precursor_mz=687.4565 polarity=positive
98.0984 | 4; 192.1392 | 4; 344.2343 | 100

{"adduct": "[2M+H]+", "formula": "C20H29N3O2", "precursor_ion": "C40H59N6O4+", "fragments": "344.2343 C20H30N3O2+; 192.1392 C12H18NO+; 98.0984 C6H12N+", "smiles": "C#CC(NC(=O)NCc1ccc(OC2CCN(C)CC2)cc1)C(C)C", "instrument": "Bruker timsTOF Pro 2", "collision_energy": "40 eV", "ccs": "267.3"}
